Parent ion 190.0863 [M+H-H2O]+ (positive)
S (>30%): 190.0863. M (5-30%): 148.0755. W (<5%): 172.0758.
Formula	C11H13NO3
Fragments	148.0755 C9H10NO+
Neutral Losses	C2H2O (ketene) to 148.0755
Smiles	CC(=O)Nc1c(C)cc(C)cc1C(=O)O
Name	2-acetamido-3,5-dimethylbenzoic acid
Instrument	Orbitrap ID-X
Collision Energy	NCE 20%
